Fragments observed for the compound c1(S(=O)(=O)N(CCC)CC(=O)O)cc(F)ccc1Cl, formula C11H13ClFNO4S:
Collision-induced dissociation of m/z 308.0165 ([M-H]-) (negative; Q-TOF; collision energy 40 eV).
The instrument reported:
    63.9626|6 O2S-
    64.9709|19 HO2S-
    128.9911|100 C6H3ClF-
    144.9845|9
    186.0453|2
    192.9531|26 C6H3ClFO2S-
    250.0126|4 C9H10ClFNO2S-
